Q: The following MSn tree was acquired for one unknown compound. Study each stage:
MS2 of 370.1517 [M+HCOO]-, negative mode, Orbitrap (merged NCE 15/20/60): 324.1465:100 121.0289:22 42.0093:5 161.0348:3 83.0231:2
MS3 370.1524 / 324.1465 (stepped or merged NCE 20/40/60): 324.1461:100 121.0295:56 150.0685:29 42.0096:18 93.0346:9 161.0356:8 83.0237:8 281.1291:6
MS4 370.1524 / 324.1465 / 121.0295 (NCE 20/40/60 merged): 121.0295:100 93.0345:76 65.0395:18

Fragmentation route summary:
C18H20N5O4-, minus CH2O2 gives C17H18N5O2-
Question: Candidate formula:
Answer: C17H19N5O2
Question: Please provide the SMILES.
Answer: CCOc1cccc(CNc2nn[nH]n2)c1OCc1ccccc1
